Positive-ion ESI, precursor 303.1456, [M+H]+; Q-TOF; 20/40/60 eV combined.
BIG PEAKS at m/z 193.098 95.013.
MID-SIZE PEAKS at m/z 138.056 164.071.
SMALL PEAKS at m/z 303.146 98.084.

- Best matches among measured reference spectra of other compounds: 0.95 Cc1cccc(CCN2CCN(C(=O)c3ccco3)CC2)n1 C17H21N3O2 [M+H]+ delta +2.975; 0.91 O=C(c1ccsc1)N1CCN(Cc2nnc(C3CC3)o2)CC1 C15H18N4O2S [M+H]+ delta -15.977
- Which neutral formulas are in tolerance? C15H18N4O3 (+1.4 ppm), C8H23FN6OS2 (+8.1 ppm), C12H22N4O3S (-9.7 ppm); 33 CHNOPSFCl formulas within 10 ppm
- Best-fit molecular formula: C15H18N4O3
- Structure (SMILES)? O=C(c1ccoc1)N1CCN(Cc2nnc(C3CC3)o2)CC1
- Library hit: 1-[(5-cyclopropyl-1,3,4-oxadiazol-2-yl)methyl]-4-(furan-3-carbonyl)piperazine
